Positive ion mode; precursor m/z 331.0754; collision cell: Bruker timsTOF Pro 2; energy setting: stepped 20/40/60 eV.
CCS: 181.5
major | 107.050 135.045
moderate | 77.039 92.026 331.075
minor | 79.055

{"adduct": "[M+H]+", "formula": "C16H14N2O4S", "smiles": "c1(-c2nc(-c3ccc(S(C)(=O)=O)cc3)no2)cccc(OC)c1"}
